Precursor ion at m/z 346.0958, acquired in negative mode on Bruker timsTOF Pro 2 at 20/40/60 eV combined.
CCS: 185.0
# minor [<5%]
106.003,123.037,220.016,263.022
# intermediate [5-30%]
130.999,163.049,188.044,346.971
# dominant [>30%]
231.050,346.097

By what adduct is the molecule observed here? [M-H]-. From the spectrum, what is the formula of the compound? C13H16F3N5OS. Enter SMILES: CCn1cc(C(=O)Nc2nc(C(C)(C)C)ns2)c(C(F)(F)F)n1. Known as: N-(3-tert-butyl-1,2,4-thiadiazol-5-yl)-1-ethyl-3-(trifluoromethyl)-1H-pyrazole-4-carboxamide.
